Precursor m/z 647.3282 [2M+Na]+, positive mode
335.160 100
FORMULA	C16H20N6O
RDBE	10
INSTRUMENT	Bruker timsTOF Pro 2
COLLISION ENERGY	20 eV
CCS	236.5
